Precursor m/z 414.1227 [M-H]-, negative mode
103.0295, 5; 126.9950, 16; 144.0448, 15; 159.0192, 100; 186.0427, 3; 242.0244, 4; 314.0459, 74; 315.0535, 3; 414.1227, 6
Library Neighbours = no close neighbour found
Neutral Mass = 415.1299
Candidate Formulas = C21H22ClN3O4 (+0.2 ppm), C15H31ClN3O2PS2 (+3.8 ppm), C10H20F6N7O2P (-4.9 ppm); 83 CHNOPSFCl formulas within 5 ppm
Formula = C21H22ClN3O4
Fragments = 144.0448 C9H6NO-; 126.9950 C6H4ClO-; 103.0295 C6H3N2-
Smiles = CC(Oc1ccccc1Cl)C(=O)Nc1ccc2onc(CN3CCOCC3)c2c1
Instrument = Orbitrap ID-X
Collision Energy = stepped or merged NCE 20/30/60
